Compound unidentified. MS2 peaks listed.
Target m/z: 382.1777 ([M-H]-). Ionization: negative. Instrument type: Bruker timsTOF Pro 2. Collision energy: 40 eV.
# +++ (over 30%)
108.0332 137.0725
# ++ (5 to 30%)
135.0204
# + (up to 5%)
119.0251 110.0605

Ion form [M-H]-; neutral M computed as 382.1777 + 1.0073 = 383.1850.
Neutral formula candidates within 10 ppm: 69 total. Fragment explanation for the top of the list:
C14H25N9O2S -0.6 ppm, 100%
C21H25N3O4 +1.2 ppm, 100%
C18H26FN3O5 -1.8 ppm, 100%
C19H30NO5P -3.1 ppm, 100%
C16H26ClN7O2 +3.5 ppm, 100%
Fragment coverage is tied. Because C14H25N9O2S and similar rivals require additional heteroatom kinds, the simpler C21H25N3O4 is chosen (+1.2 ppm; RDBE 11).
So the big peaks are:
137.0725 C7H9N2O-, loss of C14H15NO3
135.0204 C6H3N2O2-, loss of C15H21NO2
108.0332 C5H4N2O-, loss of C16H20NO3
It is N-(1-ethyl-6-oxo-1,6-dihydropyridin-3-yl)-N'-[2-(oxolan-3-yl)-1-phenylethyl]ethanediamide, C21H25N3O4; SMILES string CCn1cc(NC(=O)C(=O)NC(CC2CCOC2)c2ccccc2)ccc1=O.
